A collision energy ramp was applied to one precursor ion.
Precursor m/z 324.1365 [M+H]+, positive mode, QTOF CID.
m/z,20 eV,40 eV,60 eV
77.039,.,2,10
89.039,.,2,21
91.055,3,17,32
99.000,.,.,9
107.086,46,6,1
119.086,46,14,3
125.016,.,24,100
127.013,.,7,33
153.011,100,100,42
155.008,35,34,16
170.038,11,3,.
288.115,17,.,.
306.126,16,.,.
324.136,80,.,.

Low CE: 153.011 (C8H6ClO+) most intense. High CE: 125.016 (C7H6Cl+) most intense.
Formula	C17H22ClNO3
Smiles	Cc1cc(Cl)ccc1C(=O)NCC12CCC(CO)(CC1)OC2
